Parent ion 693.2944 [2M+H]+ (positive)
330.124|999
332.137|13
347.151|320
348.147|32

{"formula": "C20H18N4O2", "groups": "amide; benzene ring; pyrazole", "smiles": "NC(=O)c1ccn(-c2ccc(NC(=O)C3CCc4ccccc43)cc2)n1", "instrument": "Bruker timsTOF Pro 2", "collision_energy": "40 eV", "ccs": "273.1"}
